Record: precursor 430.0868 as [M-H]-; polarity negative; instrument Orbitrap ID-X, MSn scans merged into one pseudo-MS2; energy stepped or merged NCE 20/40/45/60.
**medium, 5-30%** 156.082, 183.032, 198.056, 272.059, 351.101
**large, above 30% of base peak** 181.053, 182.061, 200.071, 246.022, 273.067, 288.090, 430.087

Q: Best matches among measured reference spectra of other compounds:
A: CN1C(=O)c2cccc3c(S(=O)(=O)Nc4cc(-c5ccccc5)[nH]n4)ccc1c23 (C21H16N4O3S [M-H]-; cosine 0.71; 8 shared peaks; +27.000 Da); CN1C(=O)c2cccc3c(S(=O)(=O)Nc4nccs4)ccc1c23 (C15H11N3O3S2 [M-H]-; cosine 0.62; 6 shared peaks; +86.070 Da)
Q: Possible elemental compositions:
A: C23H17N3O4S (+0.2 ppm), C13H23F5NO5PS (-3.2 ppm), C14H25NO10S2 (+4.8 ppm); 128 CHNOPSFCl formulas within 5 ppm
Q: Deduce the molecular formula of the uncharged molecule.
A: C23H17N3O4S
Q: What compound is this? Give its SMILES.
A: CN1C(=O)c2cccc3c(S(=O)(=O)Nc4ccc(Oc5ccncc5)cc4)ccc1c23
